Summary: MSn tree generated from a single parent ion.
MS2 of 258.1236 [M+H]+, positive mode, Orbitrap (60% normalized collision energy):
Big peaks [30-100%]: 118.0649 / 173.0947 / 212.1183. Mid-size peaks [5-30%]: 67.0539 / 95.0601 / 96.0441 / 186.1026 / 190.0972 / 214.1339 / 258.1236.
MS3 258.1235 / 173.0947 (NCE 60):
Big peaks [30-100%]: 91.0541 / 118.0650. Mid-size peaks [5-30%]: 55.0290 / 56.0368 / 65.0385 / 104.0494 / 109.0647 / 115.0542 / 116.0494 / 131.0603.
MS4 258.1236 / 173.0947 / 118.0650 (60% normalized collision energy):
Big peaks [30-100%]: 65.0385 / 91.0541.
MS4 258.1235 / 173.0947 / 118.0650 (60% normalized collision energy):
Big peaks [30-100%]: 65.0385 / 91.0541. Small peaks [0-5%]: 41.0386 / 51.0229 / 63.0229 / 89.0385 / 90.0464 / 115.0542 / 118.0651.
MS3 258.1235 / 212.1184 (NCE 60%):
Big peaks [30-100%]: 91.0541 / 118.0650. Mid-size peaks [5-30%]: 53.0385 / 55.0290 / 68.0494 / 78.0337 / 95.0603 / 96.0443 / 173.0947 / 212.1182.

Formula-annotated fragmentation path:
C14H16N3O2+, minus C4H5O2 gives C10H11N3+
C14H16N3O2+, minus CH2O2 gives C13H14N3+
What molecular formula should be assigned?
C14H15N3O2
Structure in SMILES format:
Cc1cccc(-c2nnc3n2CC(C(=O)O)CC3)c1
